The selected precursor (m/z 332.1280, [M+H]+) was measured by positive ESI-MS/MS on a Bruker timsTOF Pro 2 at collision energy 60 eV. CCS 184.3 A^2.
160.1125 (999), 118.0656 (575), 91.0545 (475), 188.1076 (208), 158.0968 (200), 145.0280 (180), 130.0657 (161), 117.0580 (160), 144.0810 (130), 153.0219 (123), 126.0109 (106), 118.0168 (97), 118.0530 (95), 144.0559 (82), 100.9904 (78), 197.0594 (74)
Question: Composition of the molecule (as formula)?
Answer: C16H18ClN5O
Question: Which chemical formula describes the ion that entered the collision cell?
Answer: C16H19ClN5O+
Question: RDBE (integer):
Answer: 10
Question: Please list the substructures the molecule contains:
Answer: lactam; benzene ring; pyrimidine; aryl chloride
Question: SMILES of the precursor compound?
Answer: Cc1ccccc1N1CCCC(Nc2ncnc(N)c2Cl)C1=O
